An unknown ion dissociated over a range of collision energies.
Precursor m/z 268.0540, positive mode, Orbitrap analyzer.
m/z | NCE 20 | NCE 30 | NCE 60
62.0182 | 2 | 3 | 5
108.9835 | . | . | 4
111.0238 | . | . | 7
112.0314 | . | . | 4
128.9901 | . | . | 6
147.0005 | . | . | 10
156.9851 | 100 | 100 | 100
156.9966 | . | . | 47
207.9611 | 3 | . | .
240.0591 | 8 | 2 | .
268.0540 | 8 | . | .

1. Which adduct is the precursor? [M+H-H2O]+
2. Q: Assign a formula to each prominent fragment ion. 156.9851 C7H3ClFO+
3. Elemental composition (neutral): C13H13ClFNO3
4. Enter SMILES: O=C(O)C1CCCN(C(=O)c2cc(Cl)ccc2F)C1
